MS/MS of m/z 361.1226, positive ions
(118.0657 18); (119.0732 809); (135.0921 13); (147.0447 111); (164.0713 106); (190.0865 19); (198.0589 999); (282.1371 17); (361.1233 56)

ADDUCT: [M+H]+
FORMULA: C18H20N2O4S
SMILES: c1(NS(C)(=O)=O)ccccc1C(C)NC(=O)c1ccc2c(c1)COC2
INSTRUMENT: Bruker timsTOF Pro 2
COLLISION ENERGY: 20 eV
CCS: 187.8
